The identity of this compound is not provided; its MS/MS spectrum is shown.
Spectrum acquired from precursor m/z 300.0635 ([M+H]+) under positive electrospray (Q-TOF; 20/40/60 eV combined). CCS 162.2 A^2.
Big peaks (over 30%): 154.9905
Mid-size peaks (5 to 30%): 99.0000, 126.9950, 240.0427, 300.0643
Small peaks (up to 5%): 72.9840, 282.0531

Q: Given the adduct [M+H]+, what is the neutral mass? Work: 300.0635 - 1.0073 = 299.0562 Da.
Candidates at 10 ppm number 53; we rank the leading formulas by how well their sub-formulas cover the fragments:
C13H14ClNO5 +0.6 ppm, 100%
C12H14NO6P +1.2 ppm, 100%
C10H16F2NO3PS +1.9 ppm, 100%
Coverage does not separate C13H14ClNO5 from C12H14NO6P; the formula is C13H14ClNO5 (+0.6 ppm, RDBE 7).
Reading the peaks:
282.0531 C13H13ClNO4+, loss of water (H2O)
240.0427 C11H11ClNO3+, loss of acetic acid (C2H4O2)
154.9905 C7H4ClO2+, loss of C6H11NO3
126.9950 C6H4ClO+, loss of C7H11NO4
99.0000 C5H4Cl+, loss of C8H11NO5
Observed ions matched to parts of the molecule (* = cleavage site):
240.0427 *C1CN(C(=O)c2cc(O)ccc2Cl)CCO1
154.9905 *C(=O)c1cc(O)ccc1Cl
126.9950 *c1cc(O)ccc1Cl
Answer: C13H14ClNO5, C(=O)(c1cc(O)ccc1Cl)N1CCOC(CC(=O)O)C1
